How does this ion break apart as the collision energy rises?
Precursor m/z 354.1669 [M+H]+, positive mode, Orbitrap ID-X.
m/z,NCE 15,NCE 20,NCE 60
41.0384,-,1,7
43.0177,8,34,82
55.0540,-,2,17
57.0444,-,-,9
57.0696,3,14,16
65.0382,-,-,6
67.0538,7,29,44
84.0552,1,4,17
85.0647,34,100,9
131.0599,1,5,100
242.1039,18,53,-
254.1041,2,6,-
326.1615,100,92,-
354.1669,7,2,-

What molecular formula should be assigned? C17H19N7O2. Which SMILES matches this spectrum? O=C(Cc1ccc(-n2cnnn2)cc1)Nc1cnn(CC2CCCO2)c1.
